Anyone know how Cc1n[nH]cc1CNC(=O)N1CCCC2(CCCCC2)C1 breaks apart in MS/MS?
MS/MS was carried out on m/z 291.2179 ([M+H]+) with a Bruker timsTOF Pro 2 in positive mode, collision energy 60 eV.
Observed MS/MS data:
-----
79.0548  22
81.0702  42
82.0655  7
83.0606  74
91.0544  7
93.0706  17
95.0606  100
95.0859  70
96.0809  11
98.0609  6
152.1440  16
180.1393  12
-----
